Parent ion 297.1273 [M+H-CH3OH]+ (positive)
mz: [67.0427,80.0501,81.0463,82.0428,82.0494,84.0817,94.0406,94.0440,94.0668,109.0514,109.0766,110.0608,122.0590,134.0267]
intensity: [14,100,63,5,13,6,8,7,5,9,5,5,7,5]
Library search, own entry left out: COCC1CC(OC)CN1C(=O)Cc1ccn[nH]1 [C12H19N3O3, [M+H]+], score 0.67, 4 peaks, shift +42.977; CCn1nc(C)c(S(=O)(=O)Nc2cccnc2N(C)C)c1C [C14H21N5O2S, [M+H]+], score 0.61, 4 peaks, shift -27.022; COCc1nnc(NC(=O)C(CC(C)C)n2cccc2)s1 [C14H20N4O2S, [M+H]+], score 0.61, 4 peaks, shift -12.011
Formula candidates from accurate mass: C23H20O2 (-0.3 ppm), C15H24N2O4S (+1.7 ppm), C21H19F3 (+7.2 ppm); 50 CHNOPSFCl formulas within 10 ppm
Write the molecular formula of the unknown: C15H24N2O4S
What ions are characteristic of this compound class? 84.0817 = tetrahydropyridinium (piperidine type)
Moieties: methoxy; secondary amine; sulfonamide; piperidine; furan
Tentative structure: COCc1ccc(CNC2CCN(S(=O)(=O)C3CC3)CC2)o1
Molecule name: 1-(cyclopropanesulfonyl)-N-{[5-(methoxymethyl)furan-2-yl]methyl}piperidin-4-amine
Which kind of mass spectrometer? Bruker timsTOF Pro 2
Which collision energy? 60 eV
